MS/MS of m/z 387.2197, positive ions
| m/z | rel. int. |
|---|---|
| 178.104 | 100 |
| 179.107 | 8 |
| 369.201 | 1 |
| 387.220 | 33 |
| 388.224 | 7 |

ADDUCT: [M+H]+
FORMULA: C21H27FN4O2
FRAGMENTS: 178.104 C11H13FN+
SMILES: CC1Cc2c(C(=O)N(C)C3CCN(c4cccc(F)c4)CC3)n[nH]c2C(C)O1
INSTRUMENT: Bruker timsTOF Pro 2
COLLISION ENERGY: 20 eV
CCS: 194.9
